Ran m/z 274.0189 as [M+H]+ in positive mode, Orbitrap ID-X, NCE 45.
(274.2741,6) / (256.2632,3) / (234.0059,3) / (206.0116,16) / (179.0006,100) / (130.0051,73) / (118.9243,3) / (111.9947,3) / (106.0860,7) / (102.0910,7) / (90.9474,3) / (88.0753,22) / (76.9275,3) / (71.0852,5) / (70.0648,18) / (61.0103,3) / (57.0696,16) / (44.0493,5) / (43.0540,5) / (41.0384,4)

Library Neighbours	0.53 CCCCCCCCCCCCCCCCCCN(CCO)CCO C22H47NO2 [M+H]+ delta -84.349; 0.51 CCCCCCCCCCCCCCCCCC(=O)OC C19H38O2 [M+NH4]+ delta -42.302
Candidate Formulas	C10H6ClF2N3O2 (-0.1 ppm), C9H6F2N3O3P (+0.5 ppm), C10H8FNO5S (+3.3 ppm); 20 CHNOPSFCl formulas within 5 ppm
Formula	C10H6ClF2N3O2
Precursor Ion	C10H7ClF2N3O2+
